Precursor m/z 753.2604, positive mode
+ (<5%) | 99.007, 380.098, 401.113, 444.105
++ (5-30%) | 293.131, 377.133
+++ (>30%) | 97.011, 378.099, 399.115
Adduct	[2M+H]+
Formula	C19H21FN2O3S
Smiles	COCCN(Cc1cccs1)C(=O)C1CC(=O)N(c2ccccc2F)C1
Instrument	Bruker timsTOF Pro 2
Collision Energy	40 eV
Ccs	267.1
